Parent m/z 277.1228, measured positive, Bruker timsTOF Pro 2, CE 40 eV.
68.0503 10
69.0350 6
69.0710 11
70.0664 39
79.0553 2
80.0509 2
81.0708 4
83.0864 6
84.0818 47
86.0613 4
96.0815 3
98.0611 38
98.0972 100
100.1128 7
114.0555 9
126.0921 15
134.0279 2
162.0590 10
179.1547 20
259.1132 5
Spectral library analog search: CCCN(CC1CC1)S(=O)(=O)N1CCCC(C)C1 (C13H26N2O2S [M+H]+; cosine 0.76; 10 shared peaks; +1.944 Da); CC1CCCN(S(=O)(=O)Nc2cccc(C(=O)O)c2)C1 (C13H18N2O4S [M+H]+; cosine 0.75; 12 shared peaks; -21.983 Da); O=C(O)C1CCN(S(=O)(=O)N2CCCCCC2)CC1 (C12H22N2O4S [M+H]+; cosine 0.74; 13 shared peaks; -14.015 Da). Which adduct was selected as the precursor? [M+H]+. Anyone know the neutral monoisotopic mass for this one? 276.1144. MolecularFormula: C11H20N2O4S. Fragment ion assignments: 98.0972 C6H12N+, 98.0611 C5H8NO+, 84.0818 C5H10N+, 70.0664 C4H8N+, 69.0710 C5H9+. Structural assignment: CC1CCCN(S(=O)(=O)N2CCC(C(=O)O)C2)C1.
